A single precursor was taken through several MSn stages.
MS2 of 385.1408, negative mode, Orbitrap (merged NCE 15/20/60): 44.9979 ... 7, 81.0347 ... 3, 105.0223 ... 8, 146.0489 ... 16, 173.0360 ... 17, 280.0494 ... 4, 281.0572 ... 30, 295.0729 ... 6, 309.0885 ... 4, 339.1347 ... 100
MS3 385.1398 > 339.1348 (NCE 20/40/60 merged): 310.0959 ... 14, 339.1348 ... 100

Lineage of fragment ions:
C20H21N2O6- -(CH2O2)-> C19H19N2O4-
ADDUCT: [M+HCOO]-
FORMULA: C19H20N2O4
SMILES: CCOc1ccc(C(=O)Nc2ccc3c(c2)CC(=O)N3)cc1OCC
